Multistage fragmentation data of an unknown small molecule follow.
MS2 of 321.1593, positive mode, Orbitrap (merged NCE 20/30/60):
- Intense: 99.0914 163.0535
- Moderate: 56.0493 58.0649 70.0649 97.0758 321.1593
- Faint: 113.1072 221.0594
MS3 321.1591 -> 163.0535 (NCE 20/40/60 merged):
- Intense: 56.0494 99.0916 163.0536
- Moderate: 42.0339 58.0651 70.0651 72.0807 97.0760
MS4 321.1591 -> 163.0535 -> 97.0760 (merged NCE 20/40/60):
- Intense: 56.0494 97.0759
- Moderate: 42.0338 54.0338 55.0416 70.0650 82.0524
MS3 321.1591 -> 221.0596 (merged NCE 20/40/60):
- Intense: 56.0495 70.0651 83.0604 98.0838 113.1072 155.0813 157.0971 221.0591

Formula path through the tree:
C12H25N4O4S+ -(C7H14N2O2)-> C5H11N2O2S+ -(H2O2S)-> C5H9N2+
C12H25N4O4S+ -(C5H12N2)-> C7H13N2O4S+
ADDUCT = [M+H]+
FORMULA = C12H24N4O4S
SMILES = CC(C(=O)O)N1CCN(S(=O)(=O)N2CCN(C)CC2)CC1
NAME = 2-{4-[(4-methylpiperazin-1-yl)sulfonyl]piperazin-1-yl}propanoic acid
